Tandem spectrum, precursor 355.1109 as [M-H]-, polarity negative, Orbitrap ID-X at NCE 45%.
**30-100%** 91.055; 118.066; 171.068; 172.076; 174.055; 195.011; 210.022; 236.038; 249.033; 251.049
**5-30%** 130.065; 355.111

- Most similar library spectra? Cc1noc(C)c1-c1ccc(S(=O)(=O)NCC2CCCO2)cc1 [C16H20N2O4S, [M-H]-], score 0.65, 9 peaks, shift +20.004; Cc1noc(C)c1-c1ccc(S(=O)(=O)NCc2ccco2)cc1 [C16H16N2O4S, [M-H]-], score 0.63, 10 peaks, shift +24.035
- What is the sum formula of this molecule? C19H20N2O3S
- Structure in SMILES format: c1(S(=O)(=O)NCCc2ccccc2)ccc(-c2c(C)noc2C)cc1
- Name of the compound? 4-(3,5-DIMETHYL-1,2-OXAZOL-4-YL)-N-(2-PHENYLETHYL)BENZENE-1-SULFONAMIDE
